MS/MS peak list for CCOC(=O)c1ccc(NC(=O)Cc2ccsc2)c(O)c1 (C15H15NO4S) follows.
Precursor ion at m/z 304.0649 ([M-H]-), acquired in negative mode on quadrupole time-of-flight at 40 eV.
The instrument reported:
180.0668 100 "C9H10NO3-",
152.0355 25 "C7H6NO3-",
151.0271 23 "C7H5NO3-",
108.0454 22 "C6H6NO-",
107.0379 96 "C6H5NO-"
Ion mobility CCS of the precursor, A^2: 176.4
